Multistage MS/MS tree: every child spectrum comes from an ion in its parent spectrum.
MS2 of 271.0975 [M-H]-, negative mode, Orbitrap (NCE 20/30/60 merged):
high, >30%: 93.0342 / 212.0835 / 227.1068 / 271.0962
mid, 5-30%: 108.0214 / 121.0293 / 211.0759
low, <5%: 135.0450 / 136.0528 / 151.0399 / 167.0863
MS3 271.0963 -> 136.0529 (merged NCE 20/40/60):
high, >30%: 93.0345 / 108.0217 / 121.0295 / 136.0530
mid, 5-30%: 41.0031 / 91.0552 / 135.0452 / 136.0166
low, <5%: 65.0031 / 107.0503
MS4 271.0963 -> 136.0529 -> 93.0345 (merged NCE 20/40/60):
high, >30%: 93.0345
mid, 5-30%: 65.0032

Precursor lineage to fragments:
C16H15O4- -(C8H7O2)-> C8H8O2- -(C2H3O)-> C6H5O-
Q: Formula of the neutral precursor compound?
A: C16H16O4
Q: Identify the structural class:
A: Phenylpropanoids and polyketides / Stilbenes
Q: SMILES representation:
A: C(Cc1ccccc1)c1cc(OC)cc(O)c1C(=O)O
